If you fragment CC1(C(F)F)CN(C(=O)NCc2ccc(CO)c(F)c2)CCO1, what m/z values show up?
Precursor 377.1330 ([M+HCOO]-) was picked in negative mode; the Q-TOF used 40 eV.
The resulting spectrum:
- intense (>30%): 110.0615 [C6H8NO-] / 180.0473
- moderate (5-30%): 83.0500 [C5H7O-] / 92.0508 / 93.0159 [C3H3F2O-] / 150.0363 [C8H5FNO-] / 152.0516 [C8H7FNO-]
- faint (<5%): 98.0616 [C5H8NO-] / 125.0409 [C7H6FO-] / 150.0737 [C6H10F2NO-] / 291.1159
